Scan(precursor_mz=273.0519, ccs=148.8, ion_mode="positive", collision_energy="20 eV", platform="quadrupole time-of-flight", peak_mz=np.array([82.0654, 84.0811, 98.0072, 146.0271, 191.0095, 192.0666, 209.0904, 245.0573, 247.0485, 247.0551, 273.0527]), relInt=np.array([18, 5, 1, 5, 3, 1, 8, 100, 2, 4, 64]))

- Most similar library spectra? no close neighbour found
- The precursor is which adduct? [M+H-NH3]+
- Formulas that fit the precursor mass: C8H14F3N3O3S (+1.3 ppm), C8H20ClN3O2S2 (+9.1 ppm), C9H13FN5O3P (-9.8 ppm); 45 CHNOPSFCl formulas within 10 ppm
- Write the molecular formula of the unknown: C8H14F3N3O3S
- Formula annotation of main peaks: 245.0573 C7H12F3N2O2S+, 209.0904 C8H12F3N2O+, 146.0271 C5H8NO2S+, 84.0811 C5H10N+, 82.0654 C5H8N+
- Give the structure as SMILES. C(F)(F)(F)CNC(=O)C1CCN(S(N)(=O)=O)CC1
